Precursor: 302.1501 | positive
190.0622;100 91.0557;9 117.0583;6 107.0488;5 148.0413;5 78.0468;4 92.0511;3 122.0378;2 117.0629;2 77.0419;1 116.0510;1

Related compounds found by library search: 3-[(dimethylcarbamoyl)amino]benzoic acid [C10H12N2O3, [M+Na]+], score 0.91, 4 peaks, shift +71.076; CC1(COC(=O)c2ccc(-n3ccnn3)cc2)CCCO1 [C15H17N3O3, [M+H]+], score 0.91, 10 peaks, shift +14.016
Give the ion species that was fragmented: [M+H]+
Neutral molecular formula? C16H19N3O3
Identify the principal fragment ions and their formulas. 190.0622 C9H8N3O2+, 107.0488 C7H7O+, 91.0557 C7H7+, 78.0468 C6H6+
Translate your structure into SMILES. c1cn(-c2ccc(C(=O)OC3CCC(OC)CC3)cc2)nn1
Instrument: Bruker timsTOF Pro 2
Collision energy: 40 eV
Collision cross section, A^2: 185.7
